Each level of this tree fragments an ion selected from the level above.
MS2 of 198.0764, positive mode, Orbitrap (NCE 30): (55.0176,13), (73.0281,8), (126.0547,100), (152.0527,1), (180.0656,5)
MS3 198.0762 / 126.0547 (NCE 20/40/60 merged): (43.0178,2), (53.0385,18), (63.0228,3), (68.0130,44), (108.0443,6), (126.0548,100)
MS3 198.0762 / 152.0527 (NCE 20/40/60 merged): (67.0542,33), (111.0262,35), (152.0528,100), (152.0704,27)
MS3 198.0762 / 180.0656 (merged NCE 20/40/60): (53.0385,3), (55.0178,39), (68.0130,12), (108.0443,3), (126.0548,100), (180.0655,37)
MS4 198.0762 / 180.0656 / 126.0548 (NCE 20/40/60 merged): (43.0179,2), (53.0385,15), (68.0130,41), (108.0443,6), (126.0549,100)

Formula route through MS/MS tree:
C9H12NO4+, minus C3H4O2 gives C6H8NO2+
C9H12NO4+, minus H2O gives C9H10NO3+, minus C3H2O gives C6H8NO2+
adduct: [M+H]+
formula: C9H11NO4
smiles: Cc1cc(O)cc(=O)n1CCC(=O)O
name: 3-(4-hydroxy-6-methyl-2-oxo-1,2-dihydropyridin-1-yl)propanoic acid
